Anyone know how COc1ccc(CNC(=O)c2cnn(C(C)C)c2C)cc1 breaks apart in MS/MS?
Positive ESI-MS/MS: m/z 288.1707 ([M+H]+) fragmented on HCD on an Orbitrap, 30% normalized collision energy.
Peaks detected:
dominant (30-100%): 121.0647 [C8H9O+]	151.0866 [C8H11N2O+]. intermediate (5-30%): 109.0395 [C5H5N2O+]	178.1341	206.1289	232.1450 [C13H18N3O+]	288.1712 [C16H22N3O2+]. minor (0-5%): 246.1234 [C13H16N3O2+].
